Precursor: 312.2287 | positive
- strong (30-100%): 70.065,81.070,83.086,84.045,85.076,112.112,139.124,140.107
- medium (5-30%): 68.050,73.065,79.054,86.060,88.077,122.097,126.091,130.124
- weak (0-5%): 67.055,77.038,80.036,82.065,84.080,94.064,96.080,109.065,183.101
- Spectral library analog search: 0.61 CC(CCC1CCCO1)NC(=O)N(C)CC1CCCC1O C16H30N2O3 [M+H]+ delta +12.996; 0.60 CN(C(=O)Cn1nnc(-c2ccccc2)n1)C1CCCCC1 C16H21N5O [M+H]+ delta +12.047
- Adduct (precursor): [M+H]+
- Predicted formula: C16H29N3O3
- Number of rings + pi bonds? 4
- Compound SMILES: CCC1CN(C(=O)NC2CCC(C(=O)NC)CC2)CC(C)O1
- State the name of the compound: 2-ethyl-6-methyl-N-[4-(methylcarbamoyl)cyclohexyl]morpholine-4-carboxamide
- Instrument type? Bruker timsTOF Pro 2
- Energy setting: 60 eV
- Collision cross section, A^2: 181.4
